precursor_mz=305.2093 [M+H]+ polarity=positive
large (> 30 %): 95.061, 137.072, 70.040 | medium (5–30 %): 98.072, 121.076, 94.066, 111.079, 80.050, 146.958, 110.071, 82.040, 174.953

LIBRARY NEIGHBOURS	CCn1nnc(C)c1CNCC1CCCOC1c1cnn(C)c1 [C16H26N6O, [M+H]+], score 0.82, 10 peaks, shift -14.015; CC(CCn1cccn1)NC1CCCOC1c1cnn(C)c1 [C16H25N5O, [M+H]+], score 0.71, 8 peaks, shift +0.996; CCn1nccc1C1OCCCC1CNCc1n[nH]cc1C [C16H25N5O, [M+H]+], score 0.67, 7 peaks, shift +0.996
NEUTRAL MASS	304.2012
FORMULA	C15H24N6O
FRAGMENTS	137.072 C7H9N2O+, 121.076 C7H9N2+, 111.079 C7H11O+, 98.072 C4H8N3+, 95.061 C5H7N2+, 94.066 C6H8N+, 80.050 C5H6N+, 70.040 C2H4N3+
RDBE	7
GROUPS	secondary amine; pyrazole
SMILES	CCn1nncc1CNCC1CCCOC1c1cnn(C)c1
INSTRUMENT	Bruker timsTOF Pro 2
COLLISION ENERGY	60 eV
CCS	170.0
